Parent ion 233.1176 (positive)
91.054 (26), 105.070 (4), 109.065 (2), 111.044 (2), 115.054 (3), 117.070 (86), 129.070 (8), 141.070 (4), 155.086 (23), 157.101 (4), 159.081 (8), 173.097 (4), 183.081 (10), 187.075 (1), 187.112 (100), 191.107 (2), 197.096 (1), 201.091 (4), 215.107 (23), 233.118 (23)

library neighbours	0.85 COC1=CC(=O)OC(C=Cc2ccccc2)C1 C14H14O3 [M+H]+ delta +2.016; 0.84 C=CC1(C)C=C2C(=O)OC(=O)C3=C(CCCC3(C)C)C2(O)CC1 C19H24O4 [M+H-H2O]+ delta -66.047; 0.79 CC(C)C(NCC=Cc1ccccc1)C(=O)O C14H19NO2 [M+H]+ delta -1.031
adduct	[M+H]+
candidate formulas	C7H16N6OS (-1.3 ppm), C14H16O3 (+1.6 ppm), C12H18F2S (+2.6 ppm), C11H17FO4 (-3.3 ppm)
formula	C14H16O3
fragments	215.107 C14H15O2+, 187.112 C13H15O+, 155.086 C12H11+, 117.070 C9H9+, 91.054 C7H7+
neutral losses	H2O (water) to 215.107, CH2O2 (formic acid (or H2O + CO)) to 187.112
diagnostic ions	91.054 = benzyl/tropylium
rdbe	7
class	Phenylpropanoids and polyketides / Kavalactones
np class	Shikimates and Phenylpropanoids > Styrylpyrones
name	Dihydrokavain
smiles	COC1=CC(=O)OC(CCc2ccccc2)C1
main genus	Piper
instrument	Orbitrap ID-X
collision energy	NCE 20%
